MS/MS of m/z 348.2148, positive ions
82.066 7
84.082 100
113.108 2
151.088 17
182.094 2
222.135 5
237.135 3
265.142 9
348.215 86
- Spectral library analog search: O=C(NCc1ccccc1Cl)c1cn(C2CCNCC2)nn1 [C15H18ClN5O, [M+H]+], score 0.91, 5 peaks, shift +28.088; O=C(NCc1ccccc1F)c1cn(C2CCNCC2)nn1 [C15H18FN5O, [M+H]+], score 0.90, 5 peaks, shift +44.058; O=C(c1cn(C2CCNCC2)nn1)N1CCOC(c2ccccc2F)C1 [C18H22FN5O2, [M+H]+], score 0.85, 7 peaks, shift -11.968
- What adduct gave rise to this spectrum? [M+H]+
- Formulas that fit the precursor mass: C16H25N7O2 (+1.6 ppm), C14H30N5O3P (-3.2 ppm), C16H27F6N (+7.9 ppm), C16H30FN3O2S (+9.4 ppm); 25 CHNOPSFCl formulas within 10 ppm
- What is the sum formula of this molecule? C16H25N7O2
- Which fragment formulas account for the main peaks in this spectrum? 265.142 C11H17N6O2+; 222.135 C10H16N5O+; 151.088 C8H11N2O+; 84.082 C5H10N+; 82.066 C5H8N+
- Enter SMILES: CC(NC(=O)c1cn(C2CCNCC2)nn1)c1nc(C(C)(C)C)no1
- Can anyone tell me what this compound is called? N-[1-(3-tert-butyl-1,2,4-oxadiazol-5-yl)ethyl]-1-(piperidin-4-yl)-1H-1,2,3-triazole-4-carboxamide
- MS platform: Bruker timsTOF Pro 2
- Energy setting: 20 eV
- Collision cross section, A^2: 205.9
